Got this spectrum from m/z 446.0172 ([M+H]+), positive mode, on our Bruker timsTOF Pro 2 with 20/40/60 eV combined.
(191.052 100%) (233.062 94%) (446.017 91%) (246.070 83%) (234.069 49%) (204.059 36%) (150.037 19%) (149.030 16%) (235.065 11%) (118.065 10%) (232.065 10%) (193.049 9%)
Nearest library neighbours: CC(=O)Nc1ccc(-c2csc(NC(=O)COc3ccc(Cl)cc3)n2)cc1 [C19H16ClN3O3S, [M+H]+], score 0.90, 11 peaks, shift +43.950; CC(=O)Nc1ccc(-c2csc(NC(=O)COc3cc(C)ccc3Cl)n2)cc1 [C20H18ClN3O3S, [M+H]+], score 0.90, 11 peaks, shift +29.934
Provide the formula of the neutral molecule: C19H16BrN3O3S
Interpreted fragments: 246.070 C12H12N3OS+; 234.069 C11H12N3OS+; 204.059 C10H10N3S+; 118.065 C8H8N+
Anyone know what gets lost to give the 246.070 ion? C7H5BrO2
What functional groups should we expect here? amide, benzene ring, thiazole, aryl bromide
Resolved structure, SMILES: CC(=O)Nc1ccc(-c2csc(NC(=O)COc3ccc(Br)cc3)n2)cc1
